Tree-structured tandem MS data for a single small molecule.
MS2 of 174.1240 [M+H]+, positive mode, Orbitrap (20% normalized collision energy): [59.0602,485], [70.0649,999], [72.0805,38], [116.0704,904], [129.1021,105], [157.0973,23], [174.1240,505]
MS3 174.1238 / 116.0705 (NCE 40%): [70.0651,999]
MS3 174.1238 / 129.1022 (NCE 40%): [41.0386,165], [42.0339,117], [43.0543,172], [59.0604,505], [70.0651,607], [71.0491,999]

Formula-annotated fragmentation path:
C7H16N3O2+, minus C2H6N2 gives C5H10NO2+
C7H16N3O2+, minus CH3NO gives C6H13N2O+
{"formula": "C7H15N3O2", "class": "Organic acids and derivatives > Carboxylic acids and derivatives > Amino acids, peptides, and analogues", "smiles": "CC(N)=NCCCC(N)C(=O)O", "name": "N5-(1-Iminoethyl)ornithine"}
